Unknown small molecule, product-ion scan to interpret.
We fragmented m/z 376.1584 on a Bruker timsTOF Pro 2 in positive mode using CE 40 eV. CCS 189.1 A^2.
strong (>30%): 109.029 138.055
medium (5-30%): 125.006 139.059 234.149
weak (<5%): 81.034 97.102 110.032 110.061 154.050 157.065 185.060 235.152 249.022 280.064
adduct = [M+H]+
formula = C20H25NO4S
smiles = CC1CCC(N(C)C(=O)c2occc2CS(=O)(=O)c2ccccc2)CC1
